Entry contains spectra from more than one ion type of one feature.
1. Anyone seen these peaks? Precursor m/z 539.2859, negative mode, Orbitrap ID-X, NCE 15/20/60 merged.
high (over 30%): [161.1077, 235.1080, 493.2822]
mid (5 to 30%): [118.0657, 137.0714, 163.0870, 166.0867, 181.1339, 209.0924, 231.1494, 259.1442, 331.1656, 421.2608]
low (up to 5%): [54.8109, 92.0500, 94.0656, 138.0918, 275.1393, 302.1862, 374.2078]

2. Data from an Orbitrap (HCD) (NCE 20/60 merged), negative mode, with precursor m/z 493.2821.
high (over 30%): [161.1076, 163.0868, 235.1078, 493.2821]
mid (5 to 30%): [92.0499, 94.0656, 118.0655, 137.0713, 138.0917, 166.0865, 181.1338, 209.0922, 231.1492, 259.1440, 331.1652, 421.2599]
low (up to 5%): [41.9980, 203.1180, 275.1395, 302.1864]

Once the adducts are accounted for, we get 494.2877 from 539.2859 as [M+HCOO]-, 494.2894 from 493.2821 as [M-H]-.
1. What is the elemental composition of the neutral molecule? C28H38N4O4
2. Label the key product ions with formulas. from the [M+HCOO]- precursor, 493.2822 C28H37N4O4-; 331.1656 C18H23N2O4-; 235.1080 C12H15N2O3-; 163.0870 C9H11N2O-; 161.1077 C10H13N2-
3. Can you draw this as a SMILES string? CCOC(=O)c1c(C)[nH]c(C(=O)N2CCC(C(C)C(=O)N3CCN(c4ccccc4)CC3)CC2)c1C
